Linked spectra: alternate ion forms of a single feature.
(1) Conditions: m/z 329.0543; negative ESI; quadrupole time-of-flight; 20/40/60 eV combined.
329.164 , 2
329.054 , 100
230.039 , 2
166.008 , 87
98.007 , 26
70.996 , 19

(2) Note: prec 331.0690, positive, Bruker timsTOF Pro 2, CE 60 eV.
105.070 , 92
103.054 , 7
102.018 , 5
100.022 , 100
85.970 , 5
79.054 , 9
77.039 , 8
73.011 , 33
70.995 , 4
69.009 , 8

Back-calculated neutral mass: 330.0616 from 329.0543 as [M-H]-; 330.0617 from 331.0690 as [M+H]+.
Formula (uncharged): C15H14N4OS2. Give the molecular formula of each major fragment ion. from the [M-H]- precursor, 98.007 C4H4NS-. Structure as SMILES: Cc1ccc(Cc2nnc(NC(=O)c3scnc3C)s2)cc1.
